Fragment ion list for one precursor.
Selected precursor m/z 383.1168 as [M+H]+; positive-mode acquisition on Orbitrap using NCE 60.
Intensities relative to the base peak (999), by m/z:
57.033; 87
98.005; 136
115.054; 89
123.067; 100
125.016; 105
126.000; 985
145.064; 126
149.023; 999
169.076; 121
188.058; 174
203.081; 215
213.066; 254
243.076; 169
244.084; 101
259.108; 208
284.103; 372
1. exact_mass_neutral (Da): 382.1100
2. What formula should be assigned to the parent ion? C19H19N4O3S+
3. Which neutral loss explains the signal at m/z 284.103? C4H5NS
4. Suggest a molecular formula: C19H18N4O3S
5. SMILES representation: COc1ccccc1-c1ccc(=O)n(C2CN(C(=O)c3scnc3C)C2)n1
